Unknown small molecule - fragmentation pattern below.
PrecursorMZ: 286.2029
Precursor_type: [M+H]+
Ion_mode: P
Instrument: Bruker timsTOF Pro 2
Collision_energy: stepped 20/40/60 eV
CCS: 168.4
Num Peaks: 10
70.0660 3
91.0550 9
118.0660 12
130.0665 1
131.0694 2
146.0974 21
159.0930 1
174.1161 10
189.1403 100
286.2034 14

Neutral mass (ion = [M+H]+): 286.2029 - 1.0073 = 285.1956 Da.
5 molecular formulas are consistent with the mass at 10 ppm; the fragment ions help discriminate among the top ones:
C16H23N5 +1.0 ppm, 99%
C13H24FN5O -3.0 ppm, 14%
C15H28ClN3 -5.4 ppm, 2%
C15H27NO4 +5.7 ppm, 2%
C16H23N5 accounts for the largest share of fragment intensity and is selected (+1.0 ppm, RDBE 8).
Peak-by-peak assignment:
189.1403 C12H17N2+, loss of C4H7N3
174.1161 C11H14N2+, loss of C5H10N3
146.0974 C10H12N+, loss of C6H12N4
118.0660 C8H8N+, loss of C8H16N4
91.0550 C7H7+, loss of C9H17N5
Fragment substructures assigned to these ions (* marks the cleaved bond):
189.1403 *CN1CCN(c2cccc(C)c2)CC1
174.1161 *N1CCN(c2cccc(C)c2)CC1
91.0550 *c1cccc(C)c1
Our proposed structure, Cc1cccc(N2CCN(Cc3nnc(C)n3C)CC2)c1, matches the formula C16H23N5.
